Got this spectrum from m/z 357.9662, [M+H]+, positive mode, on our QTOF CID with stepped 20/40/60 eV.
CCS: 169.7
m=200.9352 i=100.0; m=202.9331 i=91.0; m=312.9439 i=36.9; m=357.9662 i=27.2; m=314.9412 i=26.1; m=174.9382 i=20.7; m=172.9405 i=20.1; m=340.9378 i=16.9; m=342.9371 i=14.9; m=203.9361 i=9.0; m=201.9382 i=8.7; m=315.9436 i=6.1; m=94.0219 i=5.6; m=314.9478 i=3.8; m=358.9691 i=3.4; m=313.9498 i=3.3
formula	C12H9BrFN3O2S
precursor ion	C12H10BrFN3O2S+
fragments	340.9378 C12H7BrFN2O2S+; 312.9439 C11H7BrFN2OS+; 200.9352 C7H3BrFO+; 172.9405 C6H3BrF+; 94.0219 C6H3F+
smiles	NC(=O)Cc1csc(NC(=O)c2cc(Br)ccc2F)n1
